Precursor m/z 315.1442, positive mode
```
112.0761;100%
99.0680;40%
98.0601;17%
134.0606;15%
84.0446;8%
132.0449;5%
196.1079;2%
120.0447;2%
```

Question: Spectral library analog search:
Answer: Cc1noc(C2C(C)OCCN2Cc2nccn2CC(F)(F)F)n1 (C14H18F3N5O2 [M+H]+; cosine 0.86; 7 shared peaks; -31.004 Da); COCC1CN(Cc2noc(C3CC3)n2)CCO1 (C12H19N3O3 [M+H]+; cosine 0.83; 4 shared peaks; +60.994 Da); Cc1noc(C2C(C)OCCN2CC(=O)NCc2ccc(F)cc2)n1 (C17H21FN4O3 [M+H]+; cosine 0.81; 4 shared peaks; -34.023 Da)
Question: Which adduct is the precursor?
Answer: [M+H]+
Question: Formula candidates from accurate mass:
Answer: C13H22ClF3N2O (-1.1 ppm), C15H22O7 (+1.2 ppm), C16H21ClF2N2 (+2.5 ppm), C16H18N4O3 (-3.1 ppm); 42 CHNOPSFCl formulas within 10 ppm
Question: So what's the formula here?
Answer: C16H18N4O3
Question: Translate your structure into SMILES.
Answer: Cc1noc(C2C(C)OCCN2Cc2nc3ccccc3o2)n1
Question: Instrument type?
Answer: Bruker timsTOF Pro 2
Question: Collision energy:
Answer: 40 eV
Question: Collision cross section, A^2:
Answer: 168.6
